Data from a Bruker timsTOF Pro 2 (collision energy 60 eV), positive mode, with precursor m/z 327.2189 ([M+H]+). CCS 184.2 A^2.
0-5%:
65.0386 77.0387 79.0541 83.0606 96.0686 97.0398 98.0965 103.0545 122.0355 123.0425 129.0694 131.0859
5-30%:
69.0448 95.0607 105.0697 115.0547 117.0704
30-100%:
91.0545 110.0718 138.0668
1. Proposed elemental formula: C19H26N4O
2. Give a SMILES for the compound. Cc1cc(NC(=O)N2CCC(C)(C)C(c3ccccc3)C2)nn1C
